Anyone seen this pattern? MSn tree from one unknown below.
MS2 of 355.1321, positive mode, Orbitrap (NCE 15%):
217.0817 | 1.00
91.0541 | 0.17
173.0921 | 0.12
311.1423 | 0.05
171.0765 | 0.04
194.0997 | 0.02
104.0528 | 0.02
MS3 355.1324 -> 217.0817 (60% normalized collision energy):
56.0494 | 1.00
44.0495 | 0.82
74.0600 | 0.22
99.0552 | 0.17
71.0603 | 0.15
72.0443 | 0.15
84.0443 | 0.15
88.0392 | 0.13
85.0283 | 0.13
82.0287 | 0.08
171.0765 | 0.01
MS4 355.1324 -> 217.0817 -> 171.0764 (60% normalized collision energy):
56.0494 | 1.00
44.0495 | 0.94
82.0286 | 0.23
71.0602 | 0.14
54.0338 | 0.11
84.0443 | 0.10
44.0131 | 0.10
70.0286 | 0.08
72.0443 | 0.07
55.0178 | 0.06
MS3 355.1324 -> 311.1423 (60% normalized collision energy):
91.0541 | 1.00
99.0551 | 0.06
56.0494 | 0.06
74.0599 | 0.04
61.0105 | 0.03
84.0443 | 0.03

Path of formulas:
C16H23N2O5S+ -(C8H10S)-> C8H13N2O5+ -(CH2O2)-> C7H11N2O3+
C16H23N2O5S+ -(CO2)-> C15H23N2O3S+
Question: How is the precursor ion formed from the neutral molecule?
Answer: [M+H]+
Question: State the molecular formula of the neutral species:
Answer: C16H22N2O5S
Question: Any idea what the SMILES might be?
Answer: CSCCC(NC(=O)OCc1ccccc1)C(=O)NC(C)C(=O)O
